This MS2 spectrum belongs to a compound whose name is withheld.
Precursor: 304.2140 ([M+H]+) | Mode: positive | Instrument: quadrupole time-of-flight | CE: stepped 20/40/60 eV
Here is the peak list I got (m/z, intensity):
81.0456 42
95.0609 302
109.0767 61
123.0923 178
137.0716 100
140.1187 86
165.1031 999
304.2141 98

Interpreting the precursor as [M+H]+ gives M = 304.2140 - 1.0073, i.e. 303.2067 Da.
Candidate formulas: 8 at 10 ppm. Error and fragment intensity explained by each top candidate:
C13H26FN5O2 -1.1 ppm, 38%
C16H25N5O +2.7 ppm, 100%
C14H30N3O2P -2.8 ppm, 38%
C15H29NO5 +7.1 ppm, 5%
C13H29N5OS -8.4 ppm, 38%
Fragment-based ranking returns C16H25N5O; error = +2.7 ppm, RDBE = 7.
Product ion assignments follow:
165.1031 C9H13N2O+, loss of C7H13N3
140.1187 C7H14N3+, loss of C9H12N2O
137.0716 C7H9N2O+, loss of C9H17N3
123.0923 C7H11N2+, loss of C9H15N3O
95.0609 C5H7N2+, loss of C11H19N3O
Structural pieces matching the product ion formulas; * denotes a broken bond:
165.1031 *C1CCCOC1c1cnn(C)c1
140.1187 *NC(C)CCn1cccn1
137.0716 *CCOC(*)c1cnn(C)c1
123.0923 *C(C)CCn1cccn1
It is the C16H25N5O compound drawn as CC(CCn1cccn1)NC1CCCOC1c1cnn(C)c1.
